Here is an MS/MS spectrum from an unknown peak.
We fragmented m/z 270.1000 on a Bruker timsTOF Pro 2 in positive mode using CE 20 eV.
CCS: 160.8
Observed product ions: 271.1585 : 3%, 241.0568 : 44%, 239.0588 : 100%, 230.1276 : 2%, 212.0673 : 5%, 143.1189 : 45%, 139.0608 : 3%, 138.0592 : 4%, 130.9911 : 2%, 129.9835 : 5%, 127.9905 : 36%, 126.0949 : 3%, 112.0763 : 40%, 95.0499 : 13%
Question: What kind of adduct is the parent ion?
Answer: [M+H]+
Question: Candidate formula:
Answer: C12H16ClN3O2
Question: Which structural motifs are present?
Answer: amide, aryl chloride
Question: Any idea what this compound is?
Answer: 4-chloro-N-[2-(methylcarbamoyl)cyclopentyl]-1H-pyrrole-2-carboxamide
Question: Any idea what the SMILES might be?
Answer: CNC(=O)C1CCCC1NC(=O)c1cc(Cl)c[nH]1
